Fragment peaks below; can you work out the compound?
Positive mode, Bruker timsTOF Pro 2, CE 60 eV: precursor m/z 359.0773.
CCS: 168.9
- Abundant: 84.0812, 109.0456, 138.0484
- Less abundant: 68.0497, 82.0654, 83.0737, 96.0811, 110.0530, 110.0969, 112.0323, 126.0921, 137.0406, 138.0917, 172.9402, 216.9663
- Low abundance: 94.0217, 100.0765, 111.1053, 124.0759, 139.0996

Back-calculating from [M+H]+, 359.0773 - 1.0073 yields a neutral mass of 358.0700 Da.
Allowing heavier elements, C15H20BrFN2O2 fits at +2.2 ppm (RDBE 6).
Diagnostic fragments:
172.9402 C6H3BrF+, loss of C9H18N2O2
138.0484 C8H7FO+, loss of C7H14BrN2O
137.0406 C8H6FO+, loss of C7H15BrN2O
112.0323 C6H5FO+, loss of C9H16BrN2O
110.0530 C7H7F+, loss of C8H14BrN2O2
109.0456 C7H6F+, loss of C8H15BrN2O2; fluorobenzyl
96.0811 C6H10N+, loss of C9H11BrFNO2
84.0812 C5H10N+, loss of C10H11BrFNO2; tetrahydropyridinium (piperidine type)
82.0654 C5H8N+, loss of C10H13BrFNO2
Structural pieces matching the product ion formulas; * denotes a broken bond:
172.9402 *c1ccc(F)cc1Br
138.0484 *c1cc(F)ccc1OC(*)C
137.0406 *c1cc(F)ccc1OC(*)C
112.0323 *Oc1ccc(F)cc1*
The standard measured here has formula C15H20BrFN2O2 and structure CNC1CCCN(C(=O)C(C)Oc2ccc(F)cc2Br)C1.
